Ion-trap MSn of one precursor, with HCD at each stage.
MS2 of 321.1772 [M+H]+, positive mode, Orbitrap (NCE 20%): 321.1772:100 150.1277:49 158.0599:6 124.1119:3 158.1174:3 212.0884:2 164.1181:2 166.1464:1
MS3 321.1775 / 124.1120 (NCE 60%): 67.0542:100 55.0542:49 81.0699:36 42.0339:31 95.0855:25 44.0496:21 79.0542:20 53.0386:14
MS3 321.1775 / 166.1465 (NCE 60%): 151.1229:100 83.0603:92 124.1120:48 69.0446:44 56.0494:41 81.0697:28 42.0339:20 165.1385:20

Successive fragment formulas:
C18H23F2N2O+, minus C10H9F2NO gives C8H14N+
C18H23F2N2O+, minus C8H5F2O gives C10H18N2+
formula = C18H22F2N2O
smiles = C1CCC2CN(C3CN(C(=O)Cc4ccc(F)cc4F)C3)CC12
